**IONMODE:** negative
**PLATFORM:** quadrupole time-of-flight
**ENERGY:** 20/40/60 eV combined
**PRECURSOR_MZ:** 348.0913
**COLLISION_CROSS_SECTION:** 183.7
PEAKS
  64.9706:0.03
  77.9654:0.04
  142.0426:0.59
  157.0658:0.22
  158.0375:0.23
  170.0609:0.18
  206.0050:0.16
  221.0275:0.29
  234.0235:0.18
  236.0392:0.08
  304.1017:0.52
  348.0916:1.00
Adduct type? [M-H]-. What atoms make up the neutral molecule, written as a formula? C17H19NO5S. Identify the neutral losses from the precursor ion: CO2 (carbon dioxide) to 304.1017. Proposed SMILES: COc1ccc(S(=O)(=O)N2CCC(C(=O)O)CC2)c2ccccc12. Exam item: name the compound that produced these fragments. 1-[(4-methoxynaphthalen-1-yl)sulfonyl]piperidine-4-carboxylic acid.
